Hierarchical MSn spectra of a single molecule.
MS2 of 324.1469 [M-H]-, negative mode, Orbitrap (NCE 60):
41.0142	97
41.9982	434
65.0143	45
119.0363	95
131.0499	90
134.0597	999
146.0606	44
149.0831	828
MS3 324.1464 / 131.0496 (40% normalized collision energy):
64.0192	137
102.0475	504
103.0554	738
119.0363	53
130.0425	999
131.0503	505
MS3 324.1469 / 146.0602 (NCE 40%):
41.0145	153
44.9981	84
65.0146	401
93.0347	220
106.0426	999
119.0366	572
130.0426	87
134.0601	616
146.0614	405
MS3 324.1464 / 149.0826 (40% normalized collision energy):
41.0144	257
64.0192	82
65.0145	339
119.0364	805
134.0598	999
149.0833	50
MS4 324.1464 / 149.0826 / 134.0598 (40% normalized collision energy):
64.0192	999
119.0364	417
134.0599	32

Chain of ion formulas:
C17H18N5O2-, minus C8H11N5O gives C9H7O-
C17H18N5O2-, minus C8H10N4O gives C9H8NO-
C17H18N5O2-, minus C10H9NO2 gives C7H9N4-, minus CH3 gives C6H6N4-
Assigned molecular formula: C17H19N5O2. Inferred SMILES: CCc1nn(C)c2n[nH]c(NC(=O)C3CCc4cccc(O)c43)c12.
